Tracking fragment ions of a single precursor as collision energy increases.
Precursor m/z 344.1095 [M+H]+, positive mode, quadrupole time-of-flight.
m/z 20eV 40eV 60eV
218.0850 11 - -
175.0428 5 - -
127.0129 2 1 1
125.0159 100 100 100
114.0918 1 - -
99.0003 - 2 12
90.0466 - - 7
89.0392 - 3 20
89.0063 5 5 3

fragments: 218.0850 C9H16NO3S+, 125.0159 C7H6Cl+, 89.0392 C7H5+
formula: C16H22ClNO3S
smiles: CCN(Cc1cccc(Cl)c1)C(=O)C(C)(C)S(=O)(=O)C1CC1
